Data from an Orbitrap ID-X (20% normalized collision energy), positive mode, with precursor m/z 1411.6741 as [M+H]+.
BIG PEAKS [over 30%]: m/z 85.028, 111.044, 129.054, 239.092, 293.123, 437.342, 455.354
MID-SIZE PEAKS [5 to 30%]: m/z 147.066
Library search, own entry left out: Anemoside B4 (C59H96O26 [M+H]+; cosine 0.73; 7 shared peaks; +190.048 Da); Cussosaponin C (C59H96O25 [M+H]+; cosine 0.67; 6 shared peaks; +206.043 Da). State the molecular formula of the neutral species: C66H106O32. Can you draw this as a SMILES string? CC1OC(OC2C(C)OC(OC3C(OC(=O)C45CCC(C)(C)CC4C4=CCC6C7(C)CCC(OC8OC(C(=O)O)C(O)C(O)C8OC8OC(CO)C(O)C(OC9OC(C)C(O)C(O)C9O)C8O)C(C)(CO)C7CCC6(C)C4(C)CC5)OC(CO)C(O)C3O)C(O)C2O)C(O)C(O)C1O.
